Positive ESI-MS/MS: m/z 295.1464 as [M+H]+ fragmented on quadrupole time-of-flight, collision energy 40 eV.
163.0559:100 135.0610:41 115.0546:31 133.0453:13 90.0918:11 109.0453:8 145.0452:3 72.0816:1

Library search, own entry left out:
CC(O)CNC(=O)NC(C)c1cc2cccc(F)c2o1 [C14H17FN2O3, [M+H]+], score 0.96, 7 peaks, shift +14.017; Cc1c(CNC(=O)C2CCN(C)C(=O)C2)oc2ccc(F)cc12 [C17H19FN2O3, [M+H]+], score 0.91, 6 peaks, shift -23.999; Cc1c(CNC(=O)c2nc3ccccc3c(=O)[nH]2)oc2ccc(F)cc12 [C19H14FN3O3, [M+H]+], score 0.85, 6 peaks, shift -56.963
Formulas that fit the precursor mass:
C15H19FN2O3 (+3.9 ppm), C8H22N8S2 (-6.0 ppm), C18H18N2O2 (+7.8 ppm), C10H17F3N6O (-8.4 ppm); 28 CHNOPSFCl formulas within 10 ppm
MolecularFormula:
C15H19FN2O3
Report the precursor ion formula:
C15H20FN2O3+
Functional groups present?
alcohol; urea; benzene ring; furan; aryl fluoride
Propose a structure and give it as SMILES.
CCC(CO)NC(=O)NC(C)c1cc2cccc(F)c2o1
